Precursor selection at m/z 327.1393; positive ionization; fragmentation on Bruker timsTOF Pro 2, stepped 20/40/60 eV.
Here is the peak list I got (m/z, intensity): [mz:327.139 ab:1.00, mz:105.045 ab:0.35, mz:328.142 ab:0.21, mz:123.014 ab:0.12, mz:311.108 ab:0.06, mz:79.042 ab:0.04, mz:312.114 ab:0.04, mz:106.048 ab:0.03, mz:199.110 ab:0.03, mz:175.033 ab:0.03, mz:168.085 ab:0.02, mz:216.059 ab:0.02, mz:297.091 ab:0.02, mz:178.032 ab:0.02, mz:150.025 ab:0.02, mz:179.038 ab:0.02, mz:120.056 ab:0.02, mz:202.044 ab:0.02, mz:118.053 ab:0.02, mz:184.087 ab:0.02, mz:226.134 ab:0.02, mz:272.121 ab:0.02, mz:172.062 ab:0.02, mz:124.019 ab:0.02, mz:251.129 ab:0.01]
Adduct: [M+H]+
Formula: C16H18N6S
Smiles: Cc1cc(Sc2nnc(-c3ccncc3)[nH]2)nc(C(C)(C)C)n1
